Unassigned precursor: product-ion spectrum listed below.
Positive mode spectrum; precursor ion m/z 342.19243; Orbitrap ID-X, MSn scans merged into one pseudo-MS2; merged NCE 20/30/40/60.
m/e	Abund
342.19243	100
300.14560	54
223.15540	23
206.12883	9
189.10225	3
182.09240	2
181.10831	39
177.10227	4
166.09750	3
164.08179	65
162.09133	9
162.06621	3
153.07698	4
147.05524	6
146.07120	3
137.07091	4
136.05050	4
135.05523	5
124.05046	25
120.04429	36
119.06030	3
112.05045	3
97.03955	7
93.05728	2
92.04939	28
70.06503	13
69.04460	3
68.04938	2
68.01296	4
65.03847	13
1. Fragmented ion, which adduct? [M+H]+
2. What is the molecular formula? C18H23N5O2
3. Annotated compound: N-[1-(3-PROPOXYPYRAZIN-2-YL)PYRROLIDIN-3-YL]-2-(PYRIDIN-3-YL)ACETAMIDE
4. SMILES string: CCCOc1nccnc1N1CCC(NC(=O)Cc2cccnc2)C1
